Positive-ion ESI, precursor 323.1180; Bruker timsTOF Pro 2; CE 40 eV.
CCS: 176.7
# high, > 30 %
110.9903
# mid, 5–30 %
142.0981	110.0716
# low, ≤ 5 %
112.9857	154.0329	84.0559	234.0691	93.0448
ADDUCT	[M+H]+
CANDIDATE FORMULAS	C11H19FN4O4S (-1.2 ppm), C14H18N4O3S (+2.4 ppm), C13H22O7S (+6.5 ppm), C11H14N8O4 (-9.6 ppm), C12H23ClF3O2P (+9.6 ppm); 62 CHNOPSFCl formulas within 10 ppm
FORMULA	C14H18N4O3S
PRECURSOR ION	C14H19N4O3S+
FRAGMENTS	154.0329 C7H8NOS+; 142.0981 C6H12N3O+; 110.9903 C5H3OS+; 110.0716 C5H8N3+
GROUPS	amide; methoxy; thiophene; pyrazole
SMILES	C(COC)n1ccc(NC(=O)C(C)NC(=O)c2cccs2)n1
